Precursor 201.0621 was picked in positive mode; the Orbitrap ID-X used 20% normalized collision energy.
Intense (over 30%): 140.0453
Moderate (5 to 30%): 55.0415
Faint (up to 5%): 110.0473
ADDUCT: [M+H]+
NEUTRAL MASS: 200.0546
CANDIDATE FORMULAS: C6H14ClFN2S (-1.0 ppm), C6H8N4O4 (+1.3 ppm), C4H10F2N4OS (+2.4 ppm)
FORMULA: C6H8N4O4
SMILES: Cn1c([N+](=O)[O-])cnc1COC(N)=O
NAME: ronidazole
